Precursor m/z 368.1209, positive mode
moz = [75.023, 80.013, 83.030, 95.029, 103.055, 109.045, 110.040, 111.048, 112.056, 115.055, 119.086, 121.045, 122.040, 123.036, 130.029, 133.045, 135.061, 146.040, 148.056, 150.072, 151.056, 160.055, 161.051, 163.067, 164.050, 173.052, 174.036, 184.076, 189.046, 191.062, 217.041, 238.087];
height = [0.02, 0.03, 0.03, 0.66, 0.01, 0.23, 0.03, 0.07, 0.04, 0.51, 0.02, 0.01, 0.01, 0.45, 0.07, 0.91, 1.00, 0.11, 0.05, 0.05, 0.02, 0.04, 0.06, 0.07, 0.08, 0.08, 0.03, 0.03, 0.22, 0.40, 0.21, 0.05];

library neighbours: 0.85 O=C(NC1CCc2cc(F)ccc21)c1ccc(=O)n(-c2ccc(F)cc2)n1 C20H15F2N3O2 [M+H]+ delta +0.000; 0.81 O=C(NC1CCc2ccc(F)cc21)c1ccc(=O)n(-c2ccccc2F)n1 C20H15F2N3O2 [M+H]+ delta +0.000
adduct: [M+H]+
candidate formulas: C20H15F2N3O2 (+1.1 ppm), C12H19F6N3OS (-4.6 ppm), C15H15F6N3O (+4.6 ppm), C11H23F2NO8S (+6.5 ppm), C18H23ClNO3P (+8.8 ppm); 109 CHNOPSFCl formulas within 10 ppm
formula: C20H15F2N3O2
precursor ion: C20H16F2N3O2+
fragments: 135.061 C9H8F+; 133.045 C9H6F+; 95.029 C6H4F+
name: 1-(4-fluorophenyl)-N-[2-(3-fluorophenyl)cyclopropyl]-6-oxo-1,6-dihydropyridazine-3-carboxamide
smiles: c1(F)ccc(-n2nc(C(=O)NC3CC3c3cccc(F)c3)ccc2=O)cc1
instrument: Bruker timsTOF Pro 2
collision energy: 40 eV
ccs: 195.5
